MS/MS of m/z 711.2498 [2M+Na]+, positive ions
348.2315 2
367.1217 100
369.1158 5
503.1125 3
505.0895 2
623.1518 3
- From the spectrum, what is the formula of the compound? C17H20N4O2S
- Instrument: Bruker timsTOF Pro 2
- Collision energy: 20 eV
- CCS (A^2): 250.7
